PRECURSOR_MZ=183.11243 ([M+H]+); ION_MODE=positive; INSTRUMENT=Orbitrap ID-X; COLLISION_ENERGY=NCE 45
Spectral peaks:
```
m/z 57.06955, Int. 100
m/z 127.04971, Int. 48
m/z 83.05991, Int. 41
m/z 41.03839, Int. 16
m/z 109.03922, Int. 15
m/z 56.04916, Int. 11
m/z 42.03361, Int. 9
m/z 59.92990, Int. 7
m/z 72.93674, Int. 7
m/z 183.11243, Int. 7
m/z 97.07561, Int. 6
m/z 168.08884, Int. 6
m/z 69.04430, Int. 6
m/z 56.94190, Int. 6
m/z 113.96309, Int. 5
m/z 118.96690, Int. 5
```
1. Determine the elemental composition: C9H14N2O2
2. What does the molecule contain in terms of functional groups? carboxylic acid, pyrazole
3. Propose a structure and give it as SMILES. Cc1nn(CCC(=O)O)c(C)c1C
4. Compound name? 3-(3,4,5-trimethyl-1H-pyrazol-1-yl)propanoic acid
